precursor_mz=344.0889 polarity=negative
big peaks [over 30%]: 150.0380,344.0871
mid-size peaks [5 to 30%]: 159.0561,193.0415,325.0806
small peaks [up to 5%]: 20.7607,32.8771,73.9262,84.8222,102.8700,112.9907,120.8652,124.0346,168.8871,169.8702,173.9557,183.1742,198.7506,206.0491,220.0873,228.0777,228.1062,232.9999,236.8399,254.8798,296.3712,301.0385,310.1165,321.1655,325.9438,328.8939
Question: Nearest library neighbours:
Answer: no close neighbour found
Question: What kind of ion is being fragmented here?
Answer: [M-H]-
Question: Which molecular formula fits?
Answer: C14H17F2N3O3S
Question: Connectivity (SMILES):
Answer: Cc1nc(-c2c(C)noc2C)sc1C(=O)NC(CO)CC(F)F
Question: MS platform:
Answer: Bruker timsTOF Pro 2
Question: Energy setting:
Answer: stepped 20/40/60 eV
Question: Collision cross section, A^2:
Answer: 187.6
